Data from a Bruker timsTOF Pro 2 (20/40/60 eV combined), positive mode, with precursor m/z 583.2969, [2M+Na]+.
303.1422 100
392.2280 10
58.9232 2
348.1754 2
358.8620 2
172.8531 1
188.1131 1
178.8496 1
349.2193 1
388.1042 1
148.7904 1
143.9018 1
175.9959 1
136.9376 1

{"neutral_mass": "280.1535", "formula": "C13H20N4O3", "fragments": "303.1422 C13H20N4NaO3+"}
